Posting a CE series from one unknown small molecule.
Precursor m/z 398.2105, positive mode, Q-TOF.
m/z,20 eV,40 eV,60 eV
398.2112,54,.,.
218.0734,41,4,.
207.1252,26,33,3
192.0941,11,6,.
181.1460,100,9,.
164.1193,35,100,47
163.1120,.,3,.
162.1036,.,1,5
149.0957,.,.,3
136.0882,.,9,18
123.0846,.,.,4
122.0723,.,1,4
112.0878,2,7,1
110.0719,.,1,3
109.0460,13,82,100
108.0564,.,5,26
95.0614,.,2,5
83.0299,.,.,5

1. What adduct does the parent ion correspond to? [M+H]+
2. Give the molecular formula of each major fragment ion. 218.0734 C11H9FN3O+, 207.1252 C10H15N4O+, 192.0941 C10H11FN3+, 109.0460 C7H6F+
3. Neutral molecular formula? C20H24FN7O
4. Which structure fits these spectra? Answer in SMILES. Cn1cc(N2CCCC(NC(=O)Nc3ccnn3Cc3ccc(F)cc3)C2)cn1
